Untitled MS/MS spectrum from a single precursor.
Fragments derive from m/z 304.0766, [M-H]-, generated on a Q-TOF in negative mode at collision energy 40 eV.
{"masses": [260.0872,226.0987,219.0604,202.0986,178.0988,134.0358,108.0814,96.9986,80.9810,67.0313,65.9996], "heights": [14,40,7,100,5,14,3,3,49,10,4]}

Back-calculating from [M-H]-, 304.0766 + 1.0073 yields a neutral mass of 305.0839 Da.
10 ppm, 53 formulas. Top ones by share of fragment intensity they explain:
C14H15N3O3S +1.5 ppm, 100%
C11H16FN3O4S -2.2 ppm, 100%
C12H20NO4PS -3.9 ppm, 100%
C8H16N7O2PS +4.9 ppm, 100%
Tie-break: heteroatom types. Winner C14H15N3O3S (+1.5 ppm, RDBE 9); runner-up C11H16FN3O4S needs more element kinds.
Here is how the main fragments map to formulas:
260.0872 C13H14N3OS-, loss of carbon dioxide (CO2)
178.0988 C9H12N3O-, loss of C5H2O2S
134.0358 C6H4N3O-, loss of C8H10O2S
80.9810 C4HS-, loss of C10H13N3O3
67.0313 C3H3N2-, loss of C11H11NO3S
Identity: 5-(1-cyclopentyl-1H-pyrazole-5-amido)thiophene-3-carboxylic acid, C14H15N3O3S, structure O=C(O)c1csc(NC(=O)c2ccnn2C2CCCC2)c1.
